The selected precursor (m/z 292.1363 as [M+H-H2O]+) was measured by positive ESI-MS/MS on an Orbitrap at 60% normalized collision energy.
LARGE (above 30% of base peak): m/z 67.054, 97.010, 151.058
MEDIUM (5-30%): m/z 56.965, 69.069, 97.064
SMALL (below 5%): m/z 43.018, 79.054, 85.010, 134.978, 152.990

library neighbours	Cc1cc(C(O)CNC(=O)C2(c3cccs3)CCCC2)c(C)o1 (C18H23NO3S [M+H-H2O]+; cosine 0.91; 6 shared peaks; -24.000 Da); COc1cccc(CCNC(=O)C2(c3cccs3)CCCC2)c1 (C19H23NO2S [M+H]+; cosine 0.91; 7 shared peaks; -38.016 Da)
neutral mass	309.1399
formula	C16H23NO3S
fragments	151.058 C9H11S+; 97.064 C6H9O+; 97.010 C5H5S+; 85.010 C4H5S+; 79.054 C6H7+; 69.069 C5H9+; 67.054 C5H7+
smiles	O=C(NCC1(O)CCOCC1)C1(c2cccs2)CCCC1
